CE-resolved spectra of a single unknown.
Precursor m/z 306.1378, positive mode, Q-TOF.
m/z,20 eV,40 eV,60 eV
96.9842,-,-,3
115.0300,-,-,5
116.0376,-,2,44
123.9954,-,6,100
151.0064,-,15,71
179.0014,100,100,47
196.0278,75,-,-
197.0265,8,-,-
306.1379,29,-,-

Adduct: [M+H]+
Formula: C16H20ClN3O
Smiles: CCCC1(CNC(=O)c2cc3cc(Cl)ccn3n2)CCC1
